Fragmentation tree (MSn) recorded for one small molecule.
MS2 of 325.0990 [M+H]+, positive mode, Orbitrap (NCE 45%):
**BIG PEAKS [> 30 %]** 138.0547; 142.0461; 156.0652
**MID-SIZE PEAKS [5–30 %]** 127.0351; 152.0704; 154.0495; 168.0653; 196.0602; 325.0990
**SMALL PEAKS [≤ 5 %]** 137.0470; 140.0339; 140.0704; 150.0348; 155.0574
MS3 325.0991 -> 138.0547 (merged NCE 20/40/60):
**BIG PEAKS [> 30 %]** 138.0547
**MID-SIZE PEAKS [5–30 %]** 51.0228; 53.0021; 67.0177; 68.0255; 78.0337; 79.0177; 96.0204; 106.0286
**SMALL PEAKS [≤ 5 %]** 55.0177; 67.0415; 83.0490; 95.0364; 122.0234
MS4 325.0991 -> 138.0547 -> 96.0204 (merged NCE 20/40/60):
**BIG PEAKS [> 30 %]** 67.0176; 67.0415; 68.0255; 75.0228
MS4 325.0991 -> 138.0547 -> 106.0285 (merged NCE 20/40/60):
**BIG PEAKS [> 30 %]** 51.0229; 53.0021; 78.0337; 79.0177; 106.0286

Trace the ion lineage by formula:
C15H15F2N2O4+ -(C8H7F2NO2)-> C7H8NO2+ -(C2H4N)-> C5H4O2+
C15H15F2N2O4+ -(C8H7F2NO2)-> C7H8NO2+ -(CH4O)-> C6H4NO+
Formula: C15H14F2N2O4
Smiles: COc1cn(CC(=O)Nc2ccc(F)cc2F)c(CO)cc1=O
